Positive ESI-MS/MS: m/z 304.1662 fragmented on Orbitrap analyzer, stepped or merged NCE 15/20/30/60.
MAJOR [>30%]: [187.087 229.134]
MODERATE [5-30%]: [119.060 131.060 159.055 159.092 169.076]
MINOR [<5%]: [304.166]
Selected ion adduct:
[M+H]+
Deduce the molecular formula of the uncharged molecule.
C16H21N3O3
Canonical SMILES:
CCCn1c(=O)c(CCCOC(=O)NC)nc2ccccc21
So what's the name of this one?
Bamaquimast
